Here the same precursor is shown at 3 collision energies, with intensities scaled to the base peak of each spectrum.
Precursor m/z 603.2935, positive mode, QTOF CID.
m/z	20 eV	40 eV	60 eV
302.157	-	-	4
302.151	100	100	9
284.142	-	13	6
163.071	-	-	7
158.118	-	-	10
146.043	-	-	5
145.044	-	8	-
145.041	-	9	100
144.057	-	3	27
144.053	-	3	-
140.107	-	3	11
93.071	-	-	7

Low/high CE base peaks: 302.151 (C16H20N3O3+) / 145.041 (C8H5N2O+).
{"adduct": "[2M+H]+", "fragments": "302.151 C16H20N3O3+, 145.041 C8H5N2O+, 144.057 C8H6N3+, 140.107 C8H14NO+", "formula": "C16H19N3O3", "smiles": "O=C(NC1CC(O)C12CCOCC2)c1c[nH]c2cccnc12", "name": "N-[(1R,3R)-3-hydroxy-7-oxaspiro[3.5]nonan-1-yl]-1H-pyrrolo[3,2-b]pyridine-3-carboxamide"}
